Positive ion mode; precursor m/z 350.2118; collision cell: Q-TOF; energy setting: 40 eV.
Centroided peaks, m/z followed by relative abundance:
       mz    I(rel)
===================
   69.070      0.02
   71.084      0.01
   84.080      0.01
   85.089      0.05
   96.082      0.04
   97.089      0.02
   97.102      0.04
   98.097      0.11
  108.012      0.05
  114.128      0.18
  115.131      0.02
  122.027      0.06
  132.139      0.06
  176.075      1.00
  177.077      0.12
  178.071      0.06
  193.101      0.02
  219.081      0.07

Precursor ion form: [M+H]+. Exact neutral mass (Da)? 349.2035. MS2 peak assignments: 176.075 C7H14NO2S+; 114.128 C7H16N+; 98.097 C6H12N+. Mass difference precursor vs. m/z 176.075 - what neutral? C8H18N2O2. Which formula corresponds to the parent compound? C15H31N3O4S. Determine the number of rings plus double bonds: 2. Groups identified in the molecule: alcohol, sulfonamide, urea, piperidine. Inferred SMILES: CCC(CC)C(O)CNC(=O)NCC1CCN(S(C)(=O)=O)CC1.
